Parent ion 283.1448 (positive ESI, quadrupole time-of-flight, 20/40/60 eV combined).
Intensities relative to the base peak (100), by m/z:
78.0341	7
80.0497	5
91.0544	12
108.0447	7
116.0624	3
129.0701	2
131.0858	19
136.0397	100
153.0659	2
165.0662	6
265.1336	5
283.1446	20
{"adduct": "[M+H]+", "precursor_ion": "C17H19N2O2+", "fragments": "136.0397 C7H6NO2+; 131.0858 C10H11+; 108.0447 C6H6NO+; 91.0544 C7H7+; 78.0341 C5H4N+", "diagnostic_ions": "91.0544 = benzyl/tropylium", "formula": "C17H18N2O2", "rdbe": "10", "smiles": "Cn1cccc(C(=O)NCC2CC2c2ccccc2)c1=O", "name": "1-methyl-2-oxo-N-{[(1S,2S)-2-phenylcyclopropyl]methyl}-1,2-dihydropyridine-3-carboxamide"}
